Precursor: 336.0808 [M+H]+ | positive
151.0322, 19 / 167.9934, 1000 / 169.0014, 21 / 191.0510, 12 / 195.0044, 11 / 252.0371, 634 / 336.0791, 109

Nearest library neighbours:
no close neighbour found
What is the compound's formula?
C11H13N9S2
Give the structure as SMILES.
Cn1nnnc1SCc1cccc(CSc2nnnn2C)n1
Name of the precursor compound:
2,6-bis{[(1-methyl-1H-tetraazol-5-yl)sulfanyl]methyl}pyridine
Which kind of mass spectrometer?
Orbitrap ID-X
Energy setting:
NCE 15%
